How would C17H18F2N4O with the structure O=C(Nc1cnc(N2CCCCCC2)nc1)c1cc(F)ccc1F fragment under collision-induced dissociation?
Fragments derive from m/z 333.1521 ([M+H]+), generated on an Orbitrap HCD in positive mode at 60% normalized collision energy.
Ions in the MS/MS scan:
55.0539 58
124.0500 40
141.0141 100
251.0726 18
263.0731 90
